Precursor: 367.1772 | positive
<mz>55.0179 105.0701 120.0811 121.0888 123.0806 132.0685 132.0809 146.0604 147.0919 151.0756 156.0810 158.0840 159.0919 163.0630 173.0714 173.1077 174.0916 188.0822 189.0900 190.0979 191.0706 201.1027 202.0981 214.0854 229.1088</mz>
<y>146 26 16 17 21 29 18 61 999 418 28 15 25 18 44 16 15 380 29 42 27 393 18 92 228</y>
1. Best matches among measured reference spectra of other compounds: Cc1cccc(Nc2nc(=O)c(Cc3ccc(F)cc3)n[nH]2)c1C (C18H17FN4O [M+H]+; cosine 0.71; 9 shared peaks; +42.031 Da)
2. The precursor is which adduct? [M+H]+
3. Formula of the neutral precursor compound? C20H22N4O3
4. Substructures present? methoxy; aniline nitrogen; benzene ring
5. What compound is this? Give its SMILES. COc1ccc(Cc2n[nH]c(Nc3cc(C)cc(C)c3)nc2=O)cc1OC
6. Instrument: Orbitrap ID-X
7. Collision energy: NCE 45
